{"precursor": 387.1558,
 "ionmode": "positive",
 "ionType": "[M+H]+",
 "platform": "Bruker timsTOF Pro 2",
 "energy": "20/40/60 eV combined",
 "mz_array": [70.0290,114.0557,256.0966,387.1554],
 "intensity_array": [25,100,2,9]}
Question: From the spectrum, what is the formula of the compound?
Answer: C20H22N2O6
Question: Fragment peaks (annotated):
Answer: 114.0557 C5H8NO2+; 70.0290 C3H4NO+
Question: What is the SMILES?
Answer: O=C(Oc1cc2ccccc2cc1OC(=O)N1CCOCC1)N1CCOCC1
Question: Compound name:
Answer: 3-(morpholine-4-carbonyloxy)naphthalen-2-yl morpholine-4-carboxylate
